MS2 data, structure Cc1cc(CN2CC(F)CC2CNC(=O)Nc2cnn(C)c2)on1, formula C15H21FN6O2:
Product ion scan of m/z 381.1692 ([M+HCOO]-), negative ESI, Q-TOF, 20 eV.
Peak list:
up to 5% at m/z 192.1137.
5 to 30% at m/z 218.0931.
over 30% at m/z 238.0993, 315.1573, 335.1639.
